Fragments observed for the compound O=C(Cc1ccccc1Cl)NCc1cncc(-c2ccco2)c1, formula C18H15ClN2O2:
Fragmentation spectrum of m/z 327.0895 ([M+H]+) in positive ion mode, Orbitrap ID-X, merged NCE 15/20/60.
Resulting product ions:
• 327.0892; 100 C18H16ClN2O2+
• 158.0596; 31 C10H8NO+
• 125.0148; 21 C7H6Cl+
• 175.0863; 14 C10H11N2O+
• 130.0647; 13 C9H8N+
• 103.0538; 7 C8H7+
• 173.0707; 7 C10H9N2O+
• 159.0675; 6
